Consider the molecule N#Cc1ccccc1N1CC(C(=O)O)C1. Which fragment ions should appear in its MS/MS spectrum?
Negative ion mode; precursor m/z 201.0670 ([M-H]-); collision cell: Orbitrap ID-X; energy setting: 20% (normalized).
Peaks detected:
[201.066 | 68 / 171.056 | 88 / 157.076 | 83 / 141.045 | 3 / 130.066 | 9 / 117.045 | 9 / 116.037 | 4 / 102.034 | 14 / 71.013 | 47 / 41.003 | 100]
